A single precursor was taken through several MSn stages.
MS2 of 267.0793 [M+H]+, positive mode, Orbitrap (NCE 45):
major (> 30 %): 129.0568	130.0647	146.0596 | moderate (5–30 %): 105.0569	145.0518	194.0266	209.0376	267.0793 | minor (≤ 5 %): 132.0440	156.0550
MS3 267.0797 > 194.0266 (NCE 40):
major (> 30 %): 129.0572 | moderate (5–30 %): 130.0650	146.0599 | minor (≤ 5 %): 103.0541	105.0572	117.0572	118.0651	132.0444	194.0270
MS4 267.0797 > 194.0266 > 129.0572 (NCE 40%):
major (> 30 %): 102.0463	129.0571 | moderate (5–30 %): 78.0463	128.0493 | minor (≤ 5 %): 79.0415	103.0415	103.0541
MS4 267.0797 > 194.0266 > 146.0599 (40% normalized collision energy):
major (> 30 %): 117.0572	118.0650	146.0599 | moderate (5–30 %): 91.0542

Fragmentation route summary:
C12H15N2O3S+ -(C3H7NO)-> C9H8NO2S+ -(HO2S)-> C9H7N+
C12H15N2O3S+ -(C3H7NO)-> C9H8NO2S+ -(OS)-> C9H8NO+
Empirical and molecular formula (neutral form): C12H14N2O3S. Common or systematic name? N-(2-methoxyethyl)isoquinoline-5-sulfonamide. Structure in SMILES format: c1ccc(S(=O)(=O)NCCOC)c2ccncc12.
